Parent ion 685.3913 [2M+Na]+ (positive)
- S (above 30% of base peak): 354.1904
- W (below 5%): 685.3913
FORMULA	C17H25N5O2
FRAGMENTS	354.1904 C17H25N5NaO2+
INSTRUMENT	Bruker timsTOF Pro 2
COLLISION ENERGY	20/40/60 eV combined
CCS	257.6
